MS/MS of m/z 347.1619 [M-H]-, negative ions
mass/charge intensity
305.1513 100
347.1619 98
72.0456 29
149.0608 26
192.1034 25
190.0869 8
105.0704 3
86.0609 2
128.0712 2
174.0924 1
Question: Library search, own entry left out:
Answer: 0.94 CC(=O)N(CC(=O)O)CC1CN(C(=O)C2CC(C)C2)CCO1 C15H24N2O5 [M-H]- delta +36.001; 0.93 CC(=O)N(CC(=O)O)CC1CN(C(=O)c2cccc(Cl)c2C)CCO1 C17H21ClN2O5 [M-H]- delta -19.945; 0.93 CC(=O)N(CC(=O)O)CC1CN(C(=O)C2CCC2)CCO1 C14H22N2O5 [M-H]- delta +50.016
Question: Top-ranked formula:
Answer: C18H24N2O5
Question: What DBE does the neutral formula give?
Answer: 8
Question: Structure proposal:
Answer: CCc1ccccc1C(=O)N1CCOC(CN(CC(=O)O)C(C)=O)C1
Question: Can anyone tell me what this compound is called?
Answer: 2-(N-{[4-(2-ethylbenzoyl)morpholin-2-yl]methyl}acetamido)acetic acid
Question: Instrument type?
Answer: Bruker timsTOF Pro 2
Question: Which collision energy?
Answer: 20/40/60 eV combined
Question: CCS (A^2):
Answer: 179.6
